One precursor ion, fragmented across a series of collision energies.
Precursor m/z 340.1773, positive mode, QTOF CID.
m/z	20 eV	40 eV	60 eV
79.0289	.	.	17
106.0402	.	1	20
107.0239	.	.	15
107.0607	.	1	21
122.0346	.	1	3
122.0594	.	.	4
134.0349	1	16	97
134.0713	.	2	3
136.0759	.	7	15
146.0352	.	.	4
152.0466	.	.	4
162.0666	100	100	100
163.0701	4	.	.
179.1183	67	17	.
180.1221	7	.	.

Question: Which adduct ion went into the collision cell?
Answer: [M+H]+
Question: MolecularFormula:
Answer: C18H21N5O2
Question: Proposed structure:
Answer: O=C(Nc1cnc(C2CC2)nc1)N1CCN(c2ccc(O)cc2)CC1
